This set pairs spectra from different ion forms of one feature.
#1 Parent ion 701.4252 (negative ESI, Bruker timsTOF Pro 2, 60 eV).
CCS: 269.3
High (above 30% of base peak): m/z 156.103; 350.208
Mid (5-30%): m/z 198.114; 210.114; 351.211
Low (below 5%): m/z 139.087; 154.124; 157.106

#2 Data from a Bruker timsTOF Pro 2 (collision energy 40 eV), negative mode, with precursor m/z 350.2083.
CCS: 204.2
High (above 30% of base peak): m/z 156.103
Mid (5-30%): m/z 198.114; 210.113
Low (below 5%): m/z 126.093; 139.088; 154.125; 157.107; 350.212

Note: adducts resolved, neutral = 351.2162 from 701.4252 as [2M-H]-, 351.2156 from 350.2083 as [M-H]-.
FORMULA	C18H29N3O4
FRAGMENTS	from the [2M-H]- precursor, 350.208 C18H28N3O4-; 210.114 C11H16NO3-; 198.114 C10H16NO3-; 156.103 C8H14NO2-; 154.124 C9H16NO-
SMILES	CC(C)(C)c1noc(CCCC(=O)N2CCCC(CCC(=O)O)C2)n1
